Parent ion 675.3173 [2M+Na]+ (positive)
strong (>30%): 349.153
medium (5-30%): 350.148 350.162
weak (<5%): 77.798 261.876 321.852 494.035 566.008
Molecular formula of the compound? C19H22N2O3
MS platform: Bruker timsTOF Pro 2
Collision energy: 20 eV
Collision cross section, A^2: 244.1
